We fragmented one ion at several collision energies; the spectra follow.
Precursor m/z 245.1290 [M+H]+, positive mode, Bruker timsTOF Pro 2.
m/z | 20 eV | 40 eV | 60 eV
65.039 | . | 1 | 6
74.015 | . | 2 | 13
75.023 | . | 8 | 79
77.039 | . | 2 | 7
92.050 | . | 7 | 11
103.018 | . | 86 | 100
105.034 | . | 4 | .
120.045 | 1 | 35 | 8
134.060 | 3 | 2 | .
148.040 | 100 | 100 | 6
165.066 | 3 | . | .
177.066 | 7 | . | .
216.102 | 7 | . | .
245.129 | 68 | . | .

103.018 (C7H3O+) becomes the base peak at high energy, while 148.040 (C8H6NO2+) holds that role at low energy.
1. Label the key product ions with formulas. 148.040 C8H6NO2+; 120.045 C7H6NO+; 103.018 C7H3O+; 92.050 C6H6N+; 75.023 C6H3+; 74.015 C6H2+
2. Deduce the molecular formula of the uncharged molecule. C14H16N2O2
3. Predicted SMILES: C=C1CCN(C(=O)c2ccc(C(N)=O)cc2)CC1
4. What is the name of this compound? 4-(4-methylidenepiperidine-1-carbonyl)benzamide
